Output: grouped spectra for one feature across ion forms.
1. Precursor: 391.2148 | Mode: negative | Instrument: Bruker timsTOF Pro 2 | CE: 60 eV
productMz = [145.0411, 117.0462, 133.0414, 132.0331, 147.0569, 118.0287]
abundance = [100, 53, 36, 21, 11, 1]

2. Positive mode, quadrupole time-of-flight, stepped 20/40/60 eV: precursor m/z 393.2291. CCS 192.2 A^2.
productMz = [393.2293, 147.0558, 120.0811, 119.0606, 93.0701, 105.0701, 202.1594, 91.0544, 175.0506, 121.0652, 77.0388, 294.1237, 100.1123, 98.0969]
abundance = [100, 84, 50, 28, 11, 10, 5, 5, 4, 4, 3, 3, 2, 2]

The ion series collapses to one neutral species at 392.2221 from 391.2148 as [M-H]-; 392.2218 from 393.2291 as [M+H]+.
formula: C23H28N4O2
fragments: from the [M+H]+ precursor, 147.0558 C8H7N2O+, 120.0811 C8H10N+, 119.0606 C7H7N2+, 105.0701 C8H9+, 93.0701 C7H9+
smiles: CC1CCCN(Cc2ccccc2CNC(=O)Cn2c(=O)[nH]c3ccccc32)C1
name: N-({2-[(3-methylpiperidin-1-yl)methyl]phenyl}methyl)-2-(2-oxo-2,3-dihydro-1H-1,3-benzodiazol-1-yl)acetamide
